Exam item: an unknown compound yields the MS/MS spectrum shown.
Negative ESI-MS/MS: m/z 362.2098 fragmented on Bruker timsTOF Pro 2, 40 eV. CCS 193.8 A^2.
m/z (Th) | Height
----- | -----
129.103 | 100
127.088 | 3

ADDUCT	[M+HCOO]-
FORMULA	C18H27N3O2
SMILES	CC(C)C(=O)NCCNC(=O)NC(c1ccccc1)C1CCC1
